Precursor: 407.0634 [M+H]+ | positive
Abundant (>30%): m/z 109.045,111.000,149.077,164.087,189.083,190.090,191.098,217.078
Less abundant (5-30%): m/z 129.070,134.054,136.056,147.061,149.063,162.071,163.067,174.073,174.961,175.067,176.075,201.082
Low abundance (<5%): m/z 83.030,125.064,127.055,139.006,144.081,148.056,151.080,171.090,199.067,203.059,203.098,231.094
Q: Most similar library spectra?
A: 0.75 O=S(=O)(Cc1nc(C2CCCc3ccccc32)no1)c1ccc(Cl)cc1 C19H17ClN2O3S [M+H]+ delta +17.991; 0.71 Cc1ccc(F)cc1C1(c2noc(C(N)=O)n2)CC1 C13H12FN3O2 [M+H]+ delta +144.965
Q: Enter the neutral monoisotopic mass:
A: 406.0554
Q: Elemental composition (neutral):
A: C19H16ClFN2O3S
Q: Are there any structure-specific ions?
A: 109.045 = fluorobenzyl
Q: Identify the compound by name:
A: 5-[(4-chlorobenzenesulfonyl)methyl]-3-[1-(5-fluoro-2-methylphenyl)cyclopropyl]-1,2,4-oxadiazole
Q: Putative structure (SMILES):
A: c1cc(S(=O)(=O)Cc2nc(C3(c4cc(F)ccc4C)CC3)no2)ccc1Cl
Q: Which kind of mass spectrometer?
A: Bruker timsTOF Pro 2
Q: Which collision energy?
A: 40 eV
Q: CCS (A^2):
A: 193.4
